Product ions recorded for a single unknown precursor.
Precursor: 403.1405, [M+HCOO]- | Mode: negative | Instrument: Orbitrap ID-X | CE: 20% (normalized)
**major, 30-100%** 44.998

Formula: C13H22N6O4S
Smiles: O=C(CCn1cncn1)N1CCN(S(=O)(=O)N2CCOCC2)CC1
Name: 4-({4-[3-(1H-1,2,4-triazol-1-yl)propanoyl]-1-piperazinyl}sulfonyl)morpholine
